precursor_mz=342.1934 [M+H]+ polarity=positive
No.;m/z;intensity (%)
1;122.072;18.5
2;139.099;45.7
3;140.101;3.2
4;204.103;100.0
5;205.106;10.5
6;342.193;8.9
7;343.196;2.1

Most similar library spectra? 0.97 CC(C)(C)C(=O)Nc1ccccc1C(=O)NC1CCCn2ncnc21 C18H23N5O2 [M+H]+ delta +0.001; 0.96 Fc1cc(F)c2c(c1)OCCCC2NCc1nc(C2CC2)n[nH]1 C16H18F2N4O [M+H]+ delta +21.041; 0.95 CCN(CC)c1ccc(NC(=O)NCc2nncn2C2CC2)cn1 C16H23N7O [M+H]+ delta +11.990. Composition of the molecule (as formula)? C18H23N5O2. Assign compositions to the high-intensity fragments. 204.103 C12H14NO2+, 139.099 C6H11N4+, 122.072 C6H8N3+. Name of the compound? 2-(2,2-dimethylpropanamido)-N-{2-[(pyrimidin-2-yl)amino]ethyl}benzamide. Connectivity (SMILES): CC(C)(C)C(=O)Nc1ccccc1C(=O)NCCNc1ncccn1. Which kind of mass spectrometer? Bruker timsTOF Pro 2. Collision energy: 20 eV. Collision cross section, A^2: 178.6.
